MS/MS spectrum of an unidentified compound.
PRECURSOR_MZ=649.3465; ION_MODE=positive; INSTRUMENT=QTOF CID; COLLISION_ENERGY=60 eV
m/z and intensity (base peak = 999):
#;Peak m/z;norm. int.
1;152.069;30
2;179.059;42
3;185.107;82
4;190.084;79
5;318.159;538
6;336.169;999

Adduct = [2M+Na]+
Formula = C18H23N3O2
Smiles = CCC(=O)N1CCCCC1C(=O)Nc1ccc2[nH]c(C)cc2c1
